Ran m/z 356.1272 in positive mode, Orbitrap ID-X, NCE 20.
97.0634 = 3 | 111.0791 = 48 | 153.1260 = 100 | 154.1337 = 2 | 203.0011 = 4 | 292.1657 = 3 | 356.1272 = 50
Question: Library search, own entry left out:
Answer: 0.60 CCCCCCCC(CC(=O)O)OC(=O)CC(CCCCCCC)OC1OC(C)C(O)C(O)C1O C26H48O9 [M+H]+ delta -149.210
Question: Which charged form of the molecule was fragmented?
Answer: [M+H]+
Question: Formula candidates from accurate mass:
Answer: C13H23F2N3O2S2 (-0.1 ppm), C18H18ClN5O (-0.2 ppm), C15H21N3O5S (-0.8 ppm), C15H24ClF2NO2S (+4.2 ppm); 40 CHNOPSFCl formulas within 5 ppm
Question: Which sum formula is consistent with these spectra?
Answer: C15H21N3O5S
Question: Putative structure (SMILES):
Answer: CCCC(C)c1cc(NS(=O)(=O)c2cc(C(=O)OC)oc2C)n[nH]1
